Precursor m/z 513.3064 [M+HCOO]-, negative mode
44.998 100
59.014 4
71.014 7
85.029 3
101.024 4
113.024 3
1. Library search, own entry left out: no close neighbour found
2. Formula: C26H44O7
3. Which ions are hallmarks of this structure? 113.024 = hexuronic-acid or hexose ring fragment; 59.014 = acetate or sugar cross-ring ion
4. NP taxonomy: Terpenoids; Diterpenoids
5. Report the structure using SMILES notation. CC1(O)CC23CCC4C(C)(C)C(OC5OC(CO)C(O)C(O)C5O)CCC4(C)C2CCC1C3
6. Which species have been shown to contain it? Smallanthus macvaughii
7. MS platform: Orbitrap ID-X
8. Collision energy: NCE 60
